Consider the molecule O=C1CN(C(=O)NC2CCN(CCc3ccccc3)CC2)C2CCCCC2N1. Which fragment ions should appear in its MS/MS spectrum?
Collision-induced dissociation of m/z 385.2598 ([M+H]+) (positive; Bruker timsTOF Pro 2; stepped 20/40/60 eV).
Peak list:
strong (>30%): 105.070 [C8H9+] 188.144 [C13H18N+] 231.150 [C14H19N2O+] 385.261 [C22H33N4O2+]
medium (5-30%): 98.097 [C6H12N+]
weak (<5%): 79.055 [C6H7+] 81.071 [C6H9+] 103.055 [C8H7+]
